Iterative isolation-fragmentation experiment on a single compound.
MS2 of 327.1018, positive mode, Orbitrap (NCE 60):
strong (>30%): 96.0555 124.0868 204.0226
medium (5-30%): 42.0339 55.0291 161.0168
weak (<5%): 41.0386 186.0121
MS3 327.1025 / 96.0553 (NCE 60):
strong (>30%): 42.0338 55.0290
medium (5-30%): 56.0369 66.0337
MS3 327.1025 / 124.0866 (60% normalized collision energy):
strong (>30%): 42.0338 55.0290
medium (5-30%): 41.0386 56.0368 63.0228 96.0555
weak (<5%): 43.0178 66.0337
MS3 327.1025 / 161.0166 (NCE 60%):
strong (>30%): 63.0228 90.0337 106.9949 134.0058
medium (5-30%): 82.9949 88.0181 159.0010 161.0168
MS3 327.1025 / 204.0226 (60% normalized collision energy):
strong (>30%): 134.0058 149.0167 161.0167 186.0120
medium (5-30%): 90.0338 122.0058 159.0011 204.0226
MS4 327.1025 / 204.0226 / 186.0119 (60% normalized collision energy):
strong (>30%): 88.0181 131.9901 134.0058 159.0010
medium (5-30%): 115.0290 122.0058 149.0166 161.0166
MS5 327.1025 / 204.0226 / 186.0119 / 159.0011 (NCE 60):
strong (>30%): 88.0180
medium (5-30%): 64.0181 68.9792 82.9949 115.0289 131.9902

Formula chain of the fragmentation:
C15H15N6OS+, minus C11H9N3OS gives C4H6N3+
C15H15N6OS+, minus C9H5N3OS gives C6H10N3+
C15H15N6OS+, minus C6H9N3 gives C9H6N3OS+, minus H2O gives C9H4N3S+, minus CHN gives C8H3N2S+
ADDUCT	[M+H]+
FORMULA	C15H14N6OS
SMILES	CCn1nc(C)c(Cn2cnc3c(sc4ncccc43)c2=O)n1
